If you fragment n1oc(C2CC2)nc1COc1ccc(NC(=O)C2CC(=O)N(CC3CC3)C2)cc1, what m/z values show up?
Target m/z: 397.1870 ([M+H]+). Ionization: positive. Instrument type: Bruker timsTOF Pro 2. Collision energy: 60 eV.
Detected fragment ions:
#mz;Height %;assignment
218.093;44.3;C11H12N3O2+
164.082;56.3;C8H10N3O+
163.074;27.5;
147.055;64.9;C8H7N2O+
123.055;30.7;C6H7N2O+
119.061;35.8;C7H7N2+
84.081;100.0;C5H10N+
84.044;27.1;C4H6NO+
Collision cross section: 193.2
